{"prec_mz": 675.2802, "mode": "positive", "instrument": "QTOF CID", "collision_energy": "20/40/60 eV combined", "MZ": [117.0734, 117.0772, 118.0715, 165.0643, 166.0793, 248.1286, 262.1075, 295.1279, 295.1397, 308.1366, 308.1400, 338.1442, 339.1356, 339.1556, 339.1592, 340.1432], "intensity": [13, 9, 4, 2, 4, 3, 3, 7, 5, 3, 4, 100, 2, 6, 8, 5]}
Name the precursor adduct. [2M+H]+. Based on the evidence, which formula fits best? C15H20FN5OS. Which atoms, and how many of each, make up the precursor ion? C30H41F2N10O2S2+. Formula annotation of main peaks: 338.1442 C15H21FN5OS+; 117.0734 C6H13S+. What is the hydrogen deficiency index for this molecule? 8. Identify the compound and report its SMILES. CCSC(C(=O)Nc1cc(-n2nnnc2C)ccc1F)C(C)C. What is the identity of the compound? 2-(ethylsulfanyl)-N-[2-fluoro-5-(5-methyl-1H-1,2,3,4-tetrazol-1-yl)phenyl]-3-methylbutanamide.
